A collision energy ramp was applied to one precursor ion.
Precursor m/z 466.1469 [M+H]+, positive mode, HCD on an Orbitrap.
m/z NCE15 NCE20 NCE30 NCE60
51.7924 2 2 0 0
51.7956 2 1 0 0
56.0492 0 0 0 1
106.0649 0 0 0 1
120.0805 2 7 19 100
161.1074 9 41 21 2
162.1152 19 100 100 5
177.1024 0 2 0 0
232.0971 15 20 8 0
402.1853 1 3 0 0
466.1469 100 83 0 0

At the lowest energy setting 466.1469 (C21H28N3O5S2+) is the base peak; at the highest, 120.0805 (C8H10N+) is.
Fragments	162.1152 C10H14N2+, 161.1074 C10H13N2+, 120.0805 C8H10N+
Formula	C21H27N3O5S2
Smiles	COc1ccc(N2CCCCS2(=O)=O)cc1S(=O)(=O)N1CCN(c2ccccc2)CC1
